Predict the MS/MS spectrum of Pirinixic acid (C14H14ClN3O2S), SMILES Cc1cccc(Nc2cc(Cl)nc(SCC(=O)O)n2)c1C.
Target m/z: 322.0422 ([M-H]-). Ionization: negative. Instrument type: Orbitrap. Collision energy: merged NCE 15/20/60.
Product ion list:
Large, >30%: 278.0512 | Medium, 5-30%: 65.0141 248.0588 322.0409 | Small, <5%: 57.9753 169.0770
